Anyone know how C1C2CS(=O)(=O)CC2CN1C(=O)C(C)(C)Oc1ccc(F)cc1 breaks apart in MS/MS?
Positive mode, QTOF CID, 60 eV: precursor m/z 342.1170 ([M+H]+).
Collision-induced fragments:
        m/z  intensidad  asignación
===================================
     79.055          15
     81.071          11       C6H9+
     95.030          40      C6H4F+
     96.082          50     C6H10N+
    113.040          22     C6H6FO+
    138.128         100     C9H16N+
    162.059          43  C6H12NO2S+
    202.090          73
